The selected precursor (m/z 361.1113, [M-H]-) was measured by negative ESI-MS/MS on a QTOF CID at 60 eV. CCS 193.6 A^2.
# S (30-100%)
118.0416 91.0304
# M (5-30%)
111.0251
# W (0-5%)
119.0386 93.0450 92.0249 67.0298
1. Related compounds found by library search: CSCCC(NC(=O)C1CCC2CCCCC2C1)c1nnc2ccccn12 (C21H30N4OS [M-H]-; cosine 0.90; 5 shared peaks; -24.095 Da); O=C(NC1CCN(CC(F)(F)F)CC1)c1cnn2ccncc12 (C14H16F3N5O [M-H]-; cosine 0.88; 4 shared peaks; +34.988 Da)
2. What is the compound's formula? C20H15FN4O2
3. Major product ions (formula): 118.0416 C6H4N3-, 111.0251 C6H4FO-
4. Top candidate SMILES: O=C(NCc1nnc2ccccn12)c1ccc(Oc2ccc(F)cc2)cc1
